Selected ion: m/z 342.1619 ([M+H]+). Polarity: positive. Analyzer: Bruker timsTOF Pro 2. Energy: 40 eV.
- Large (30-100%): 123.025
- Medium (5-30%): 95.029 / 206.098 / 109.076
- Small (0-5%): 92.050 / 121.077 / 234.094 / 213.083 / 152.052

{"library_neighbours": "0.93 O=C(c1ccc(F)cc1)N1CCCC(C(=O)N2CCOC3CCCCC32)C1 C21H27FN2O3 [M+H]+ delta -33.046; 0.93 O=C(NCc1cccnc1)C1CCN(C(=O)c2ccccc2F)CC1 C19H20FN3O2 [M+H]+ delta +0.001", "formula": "C19H20FN3O2", "name": "1-(3-fluorobenzoyl)-N-(6-methylpyridin-2-yl)piperidine-3-carboxamide", "smiles": "C1CC(C(=O)Nc2cccc(C)n2)CN(C(=O)c2cccc(F)c2)C1"}
